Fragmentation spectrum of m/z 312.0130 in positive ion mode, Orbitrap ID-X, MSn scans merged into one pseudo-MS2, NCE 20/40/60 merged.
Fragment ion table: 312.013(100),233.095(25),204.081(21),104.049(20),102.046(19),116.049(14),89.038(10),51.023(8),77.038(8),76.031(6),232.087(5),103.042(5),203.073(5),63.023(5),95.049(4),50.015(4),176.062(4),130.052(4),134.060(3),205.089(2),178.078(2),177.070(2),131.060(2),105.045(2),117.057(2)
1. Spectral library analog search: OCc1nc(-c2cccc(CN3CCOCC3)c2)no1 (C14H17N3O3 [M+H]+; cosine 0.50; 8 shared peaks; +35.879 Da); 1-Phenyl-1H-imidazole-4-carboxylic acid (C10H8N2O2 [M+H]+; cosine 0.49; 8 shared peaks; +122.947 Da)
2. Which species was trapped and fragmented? [M+H]+
3. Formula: C15H10BrN3
4. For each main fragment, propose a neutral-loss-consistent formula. 233.095 C15H11N3+, 89.038 C7H5+, 77.038 C6H5+
5. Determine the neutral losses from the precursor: Br (a bromine radical) to 233.095
6. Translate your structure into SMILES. Brc1ccc(-c2nc3n(n2)Cc2ccccc2-3)cc1
